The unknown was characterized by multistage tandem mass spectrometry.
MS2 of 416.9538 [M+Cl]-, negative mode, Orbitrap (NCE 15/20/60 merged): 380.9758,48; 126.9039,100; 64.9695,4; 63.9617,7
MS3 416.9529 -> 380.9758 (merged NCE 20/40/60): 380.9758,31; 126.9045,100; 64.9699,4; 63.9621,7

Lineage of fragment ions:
C11H15ClIN2O3S- -(ClH)-> C11H14IN2O3S-
What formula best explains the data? C11H15IN2O3S
Tentative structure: O=S(=O)(NCc1cccc(I)c1)N1CCOCC1
